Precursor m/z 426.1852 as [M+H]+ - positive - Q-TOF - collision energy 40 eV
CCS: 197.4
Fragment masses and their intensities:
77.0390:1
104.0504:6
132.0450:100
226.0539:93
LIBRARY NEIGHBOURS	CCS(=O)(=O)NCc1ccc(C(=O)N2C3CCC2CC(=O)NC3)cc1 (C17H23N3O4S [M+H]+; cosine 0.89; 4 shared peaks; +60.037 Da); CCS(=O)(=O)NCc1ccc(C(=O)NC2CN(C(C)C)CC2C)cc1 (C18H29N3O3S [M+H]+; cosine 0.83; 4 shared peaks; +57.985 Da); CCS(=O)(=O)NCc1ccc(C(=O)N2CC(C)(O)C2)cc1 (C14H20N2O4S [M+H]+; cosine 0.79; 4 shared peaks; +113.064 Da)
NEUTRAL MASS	425.1773
CANDIDATE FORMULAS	C17H33Cl2N5OS (-0.9 ppm), C23H27N3O3S (+1.4 ppm), C19H31F3NO2PS (+3.3 ppm); 135 CHNOPSFCl formulas within 10 ppm
FORMULA	C23H27N3O3S
FRAGMENTS	226.0539 C10H12NO3S+; 132.0450 C8H6NO+; 104.0504 C7H6N+
GROUPS	amide; sulfonamide; benzene ring; indole; piperidine
NAME	N-({4-[4-(1H-indol-2-yl)piperidine-1-carbonyl]phenyl}methyl)ethane-1-sulfonamide
SMILES	CCS(=O)(=O)NCc1ccc(C(=O)N2CCC(c3cc4ccccc4[nH]3)CC2)cc1
